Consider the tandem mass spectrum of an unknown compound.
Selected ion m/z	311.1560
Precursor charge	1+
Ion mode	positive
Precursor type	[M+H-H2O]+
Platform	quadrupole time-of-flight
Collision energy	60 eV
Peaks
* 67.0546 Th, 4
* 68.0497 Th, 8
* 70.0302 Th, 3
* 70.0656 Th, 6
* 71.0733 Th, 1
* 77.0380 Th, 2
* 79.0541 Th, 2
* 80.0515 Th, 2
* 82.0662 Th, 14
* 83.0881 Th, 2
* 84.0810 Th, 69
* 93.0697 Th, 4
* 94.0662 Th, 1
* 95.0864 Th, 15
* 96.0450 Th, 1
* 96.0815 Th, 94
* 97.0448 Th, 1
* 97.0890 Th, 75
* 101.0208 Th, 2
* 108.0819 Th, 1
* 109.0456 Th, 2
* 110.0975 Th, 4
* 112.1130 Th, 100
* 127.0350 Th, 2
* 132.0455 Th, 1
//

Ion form [M+H-H2O]+; neutral M computed as 311.1560 + 17.0033 = 328.1593.
Elemental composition C16H22F2N2O3 (-1.7 ppm, RDBE 6), picked from 41 formulas within 10 ppm.
Here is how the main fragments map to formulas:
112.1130 C7H14N+, loss of C9H7F2NO2
97.0890 C6H11N+, loss of C10H10F2NO2
96.0815 C6H10N+, loss of C10H11F2NO2
95.0864 C7H11+, loss of C9H10F2N2O2
84.0810 C5H10N+, loss of C11H11F2NO2
Substructure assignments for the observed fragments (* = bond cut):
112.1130 *N1CCCC1C(*)(C)C
Result: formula C16H22F2N2O3, SMILES CC(C)(O)C1CCCN1C(=O)NCCOc1ccc(F)cc1F
